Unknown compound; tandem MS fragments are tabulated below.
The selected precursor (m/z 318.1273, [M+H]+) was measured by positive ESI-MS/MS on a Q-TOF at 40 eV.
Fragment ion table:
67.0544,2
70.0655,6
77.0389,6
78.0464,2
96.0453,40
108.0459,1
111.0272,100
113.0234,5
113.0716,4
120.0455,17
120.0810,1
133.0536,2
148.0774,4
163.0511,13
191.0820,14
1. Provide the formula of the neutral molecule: C16H19N3O2S
2. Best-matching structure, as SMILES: CC(NC(=O)N1CCC(Oc2cccnc2)C1)c1cccs1
